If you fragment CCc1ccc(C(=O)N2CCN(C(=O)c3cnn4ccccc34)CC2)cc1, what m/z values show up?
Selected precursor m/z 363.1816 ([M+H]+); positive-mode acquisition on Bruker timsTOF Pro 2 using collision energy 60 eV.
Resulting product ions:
>30%: 145.040 [C8H5N2O+]
5-30%: 77.039 [C6H5+]	79.054 [C6H7+]	90.034 [C6H4N+]	103.054 [C8H7+]	105.070 [C8H9+]	117.045 [C7H5N2+]	133.065 [C9H9O+]
